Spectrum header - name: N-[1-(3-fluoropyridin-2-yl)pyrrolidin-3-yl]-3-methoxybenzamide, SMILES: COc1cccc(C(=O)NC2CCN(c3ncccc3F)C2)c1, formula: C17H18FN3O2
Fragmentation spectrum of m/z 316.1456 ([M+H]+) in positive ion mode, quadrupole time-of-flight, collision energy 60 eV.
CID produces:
77.0391 , 100 C6H5+
79.0547 , 7 C6H7+
92.0261 , 65
96.0249 , 18 C5H3FN+
107.0495 , 62 C7H7O+
125.0517 , 13 C6H6FN2+
135.0447 , 21 C8H7O2+
150.0585 , 5 C8H7FN2+
Collision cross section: 174.4
